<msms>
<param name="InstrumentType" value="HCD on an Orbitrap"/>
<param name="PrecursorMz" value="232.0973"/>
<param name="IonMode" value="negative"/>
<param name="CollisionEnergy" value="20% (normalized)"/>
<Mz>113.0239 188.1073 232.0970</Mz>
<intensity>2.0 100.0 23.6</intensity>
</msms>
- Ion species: [M-H]-
- What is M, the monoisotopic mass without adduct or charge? 233.1052
- Which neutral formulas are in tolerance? C11H17F2NS (-1.7 ppm), C7H16N5O2P (+1.8 ppm), C13H15NO3 (-2.6 ppm); 6 CHNOPSFCl formulas within 5 ppm
- Best-fit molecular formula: C13H15NO3
- Elemental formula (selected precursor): C13H14NO3-
- Which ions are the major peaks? 188.1073 C12H14NO-
- Which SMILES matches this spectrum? Cc1ccccc1N1CC(C(=O)O)CCC1=O
- Substance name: 1-(2-methylphenyl)-6-oxopiperidine-3-carboxylic acid
